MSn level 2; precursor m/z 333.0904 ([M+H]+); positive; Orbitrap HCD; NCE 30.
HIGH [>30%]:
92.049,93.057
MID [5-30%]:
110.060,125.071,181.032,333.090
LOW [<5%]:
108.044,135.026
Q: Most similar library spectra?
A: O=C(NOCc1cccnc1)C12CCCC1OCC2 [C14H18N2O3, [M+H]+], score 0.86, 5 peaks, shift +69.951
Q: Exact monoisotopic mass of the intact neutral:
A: 332.0831
Q: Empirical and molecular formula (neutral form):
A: C16H16N2O4S
Q: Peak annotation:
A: 181.032 C9H9O2S+, 93.057 C6H7N+, 92.049 C6H6N+
Q: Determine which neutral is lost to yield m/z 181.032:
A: C7H8N2O2
Q: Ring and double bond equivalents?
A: 10
Q: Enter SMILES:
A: O=C(NOCc1cccnc1)C1CCS(=O)(=O)c2ccccc21
